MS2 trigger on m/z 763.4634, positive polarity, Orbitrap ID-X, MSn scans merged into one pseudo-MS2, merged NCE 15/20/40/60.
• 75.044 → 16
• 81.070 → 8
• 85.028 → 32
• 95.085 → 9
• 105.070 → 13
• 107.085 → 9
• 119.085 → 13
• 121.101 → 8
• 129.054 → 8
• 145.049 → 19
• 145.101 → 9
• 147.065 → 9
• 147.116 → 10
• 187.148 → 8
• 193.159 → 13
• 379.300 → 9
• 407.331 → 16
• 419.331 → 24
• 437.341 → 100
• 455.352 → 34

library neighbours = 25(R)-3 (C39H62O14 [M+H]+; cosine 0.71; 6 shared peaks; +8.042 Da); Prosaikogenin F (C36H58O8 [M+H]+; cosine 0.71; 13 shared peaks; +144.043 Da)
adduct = [M+H-H2O]+
formula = C42H68O13
fragments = 455.352 C30H47O3+, 437.341 C30H45O2+, 85.028 C4H5O2+
np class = Terpenoids > Triterpenoids
groups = alcohol, glycoside
smiles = CC1OC(OC2CCC3(C)C(CCC4(C)C3C=CC3=C5CC(C)(C)CCC5(CO)C(O)CC34C)C2(C)CO)C(O)C(OC2OC(CO)C(O)C(O)C2O)C1O
name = saikosaponin B
main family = Apiaceae
